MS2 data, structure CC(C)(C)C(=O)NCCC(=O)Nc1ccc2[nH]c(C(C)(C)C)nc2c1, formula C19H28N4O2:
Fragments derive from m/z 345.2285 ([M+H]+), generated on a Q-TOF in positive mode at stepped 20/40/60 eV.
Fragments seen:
134.072 8 C7H8N3+; 156.103 14 C8H14NO2+; 175.111 11;
190.135 86 C11H16N3+; 228.114 13 C13H14N3O+; 229.121 11;
244.145 24 C14H18N3O+; 345.229 100 C19H29N4O2+
